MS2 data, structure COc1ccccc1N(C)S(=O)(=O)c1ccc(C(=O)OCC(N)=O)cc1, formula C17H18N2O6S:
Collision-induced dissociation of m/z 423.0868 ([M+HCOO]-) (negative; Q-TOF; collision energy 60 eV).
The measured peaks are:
FAINT (0-5%) at m/z 76.030.
MODERATE (5-30%) at m/z 76.032 [C6H4-]; 119.037; 177.047.
INTENSE (30-100%) at m/z 120.023 [C7H4O2-]; 139.993 [C6H4O2S-]; 177.042.
CCS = 188.9
